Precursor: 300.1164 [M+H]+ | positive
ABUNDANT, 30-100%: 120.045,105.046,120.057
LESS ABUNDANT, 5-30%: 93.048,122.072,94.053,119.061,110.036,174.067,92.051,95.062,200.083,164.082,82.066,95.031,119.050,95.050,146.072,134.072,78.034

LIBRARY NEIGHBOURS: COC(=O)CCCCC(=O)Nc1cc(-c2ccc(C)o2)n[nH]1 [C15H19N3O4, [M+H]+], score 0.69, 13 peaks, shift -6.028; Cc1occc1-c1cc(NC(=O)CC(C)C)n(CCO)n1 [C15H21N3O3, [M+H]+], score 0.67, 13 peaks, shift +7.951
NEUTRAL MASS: 299.1081
FORMULA: C13H15F2N3O3
FRAGMENTS: 200.083 C8H11FN3O2+, 174.067 C9H8N3O+, 95.031 C3H5F2O+
SMILES: Cc1ccc(-c2cc(NC(=O)CCOCC(F)F)[nH]n2)o1
INSTRUMENT: Bruker timsTOF Pro 2
COLLISION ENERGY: 60 eV
CCS: 166.9
